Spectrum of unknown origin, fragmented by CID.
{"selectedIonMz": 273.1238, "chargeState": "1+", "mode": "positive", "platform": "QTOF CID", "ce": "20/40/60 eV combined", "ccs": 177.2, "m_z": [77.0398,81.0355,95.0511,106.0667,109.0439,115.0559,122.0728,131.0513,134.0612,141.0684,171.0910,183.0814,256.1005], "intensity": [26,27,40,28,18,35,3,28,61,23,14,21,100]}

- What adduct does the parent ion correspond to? [M+H]+
- Which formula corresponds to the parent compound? C15H16N2O3
- Molecular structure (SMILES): NC(=O)c1cccc(CNC(=O)CCc2ccco2)c1
